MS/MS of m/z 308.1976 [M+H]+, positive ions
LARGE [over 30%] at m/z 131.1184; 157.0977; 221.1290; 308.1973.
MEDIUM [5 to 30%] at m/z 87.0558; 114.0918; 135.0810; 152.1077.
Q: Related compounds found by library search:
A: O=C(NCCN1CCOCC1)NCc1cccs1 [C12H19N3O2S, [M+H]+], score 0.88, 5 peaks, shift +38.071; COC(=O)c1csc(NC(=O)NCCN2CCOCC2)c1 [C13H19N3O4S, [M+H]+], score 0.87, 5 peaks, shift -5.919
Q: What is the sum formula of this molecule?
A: C16H25N3O3
Q: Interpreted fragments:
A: 221.1290 C12H17N2O2+, 157.0977 C7H13N2O2+, 152.1077 C9H14NO+, 131.1184 C6H15N2O+, 114.0918 C6H12NO+
Q: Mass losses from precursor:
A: C4H9NO (morpholine) to 221.1290
Q: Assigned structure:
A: CC(Cc1ccc(O)cc1)NC(=O)NCCN1CCOCC1
Q: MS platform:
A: Bruker timsTOF Pro 2
Q: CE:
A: 20 eV
Q: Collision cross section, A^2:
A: 169.4
